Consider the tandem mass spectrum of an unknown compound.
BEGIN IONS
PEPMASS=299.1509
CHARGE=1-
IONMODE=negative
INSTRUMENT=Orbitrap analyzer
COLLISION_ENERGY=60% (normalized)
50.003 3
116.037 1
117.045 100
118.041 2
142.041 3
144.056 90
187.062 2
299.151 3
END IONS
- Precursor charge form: [M-H]-
- What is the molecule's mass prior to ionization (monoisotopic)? 300.1586
- Proposed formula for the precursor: C16H19N4O2-
- Fragmentation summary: 144.056 C8H6N3-; 142.041 C8H4N3-; 117.045 C7H5N2-
- What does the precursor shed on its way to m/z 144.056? C8H13NO2
- Proposed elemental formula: C16H20N4O2
- Key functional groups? amide, alcohol, pyridine, pyrazole
- Structure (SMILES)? O=C(NC1CCC(CO)CC1)c1ccc(-c2cn[nH]c2)cn1
